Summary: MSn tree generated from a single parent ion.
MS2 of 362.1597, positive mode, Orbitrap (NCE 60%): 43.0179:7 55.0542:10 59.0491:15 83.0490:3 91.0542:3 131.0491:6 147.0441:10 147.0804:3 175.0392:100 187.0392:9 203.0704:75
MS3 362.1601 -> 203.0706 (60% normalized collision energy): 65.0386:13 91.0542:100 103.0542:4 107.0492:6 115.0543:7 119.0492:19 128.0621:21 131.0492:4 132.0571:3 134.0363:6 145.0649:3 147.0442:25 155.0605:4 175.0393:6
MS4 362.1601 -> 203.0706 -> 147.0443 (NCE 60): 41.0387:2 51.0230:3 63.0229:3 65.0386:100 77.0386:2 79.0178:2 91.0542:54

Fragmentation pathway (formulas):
C19H24NO6+ -(C7H13NO3)-> C12H11O3+ -(C3H4O)-> C9H7O2+
{"adduct": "[M+NH4]+", "formula": "C19H20O6", "class": "Coumarins and derivatives / Pyranocoumarins", "name": "Qianhucoumarin A", "smiles": "CC=C(C)C(=O)OC1c2c(ccc3ccc(=O)oc23)OC(C)(C)C1O"}
